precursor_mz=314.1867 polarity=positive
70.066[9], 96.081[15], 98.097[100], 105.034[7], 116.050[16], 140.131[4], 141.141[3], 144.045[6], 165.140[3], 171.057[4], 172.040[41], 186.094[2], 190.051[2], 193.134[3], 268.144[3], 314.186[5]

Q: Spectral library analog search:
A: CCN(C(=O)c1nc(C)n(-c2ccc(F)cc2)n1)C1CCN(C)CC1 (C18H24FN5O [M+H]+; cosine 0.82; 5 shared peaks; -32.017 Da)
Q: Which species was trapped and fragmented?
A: [M+H]+
Q: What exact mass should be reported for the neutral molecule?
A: 313.1790
Q: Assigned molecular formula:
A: C18H23N3O2
Q: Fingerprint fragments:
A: 70.066 = pyrrolinium (proline/pyrrolidine immonium)
Q: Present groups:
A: amide; tertiary amine; benzene ring; pyrrolidine
Q: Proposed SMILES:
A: CCN1CCC(N(CC)C(=O)c2coc(-c3ccccc3)n2)C1
Q: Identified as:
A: N-ethyl-N-(1-ethylpyrrolidin-3-yl)-2-phenyl-1,3-oxazole-4-carboxamide
Q: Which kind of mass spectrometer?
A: Bruker timsTOF Pro 2
Q: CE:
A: 40 eV
Q: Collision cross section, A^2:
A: 179.0
